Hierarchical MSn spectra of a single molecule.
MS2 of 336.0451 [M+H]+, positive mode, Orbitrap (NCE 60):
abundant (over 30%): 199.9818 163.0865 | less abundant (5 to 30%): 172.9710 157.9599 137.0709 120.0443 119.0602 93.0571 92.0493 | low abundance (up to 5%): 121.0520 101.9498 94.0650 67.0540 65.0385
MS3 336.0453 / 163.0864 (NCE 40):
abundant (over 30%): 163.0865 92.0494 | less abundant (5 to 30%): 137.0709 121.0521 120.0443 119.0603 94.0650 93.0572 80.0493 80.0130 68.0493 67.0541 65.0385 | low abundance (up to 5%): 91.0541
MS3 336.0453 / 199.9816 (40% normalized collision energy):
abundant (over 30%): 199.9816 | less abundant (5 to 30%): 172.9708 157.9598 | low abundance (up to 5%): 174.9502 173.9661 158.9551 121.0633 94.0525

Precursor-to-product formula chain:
C13H15BrN5O+, minus C4H4BrN3 gives C9H11N2O+
C13H15BrN5O+, minus C7H8N2O gives C6H7BrN3+
Formula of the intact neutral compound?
C13H14BrN5O
What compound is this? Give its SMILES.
O=c1cc(C2CC2)ncn1CCNc1ncc(Br)cn1
